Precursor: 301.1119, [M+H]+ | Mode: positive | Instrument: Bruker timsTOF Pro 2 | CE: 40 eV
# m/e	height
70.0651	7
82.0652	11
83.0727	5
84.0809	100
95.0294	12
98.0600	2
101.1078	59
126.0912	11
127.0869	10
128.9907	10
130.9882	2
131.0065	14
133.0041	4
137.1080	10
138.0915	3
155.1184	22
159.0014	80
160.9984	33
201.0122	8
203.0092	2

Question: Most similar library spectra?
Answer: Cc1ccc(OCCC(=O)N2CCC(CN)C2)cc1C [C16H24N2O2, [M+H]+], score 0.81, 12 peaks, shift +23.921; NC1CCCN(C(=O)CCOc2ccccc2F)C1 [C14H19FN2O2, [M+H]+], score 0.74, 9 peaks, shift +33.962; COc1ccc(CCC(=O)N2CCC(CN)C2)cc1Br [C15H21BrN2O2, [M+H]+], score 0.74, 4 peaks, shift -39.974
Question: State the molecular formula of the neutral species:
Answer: C14H18ClFN2O2
Question: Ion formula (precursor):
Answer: C14H19ClFN2O2+
Question: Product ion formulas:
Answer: 159.0014 C7H5ClFO+; 101.1078 C5H13N2+; 84.0809 C5H10N+
Question: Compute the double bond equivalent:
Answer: 6
Question: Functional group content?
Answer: amide; primary amine; benzene ring; pyrrolidine; aryl fluoride; aryl chloride
Question: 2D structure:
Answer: NCC1CCN(C(=O)CCOc2ccc(F)cc2Cl)C1
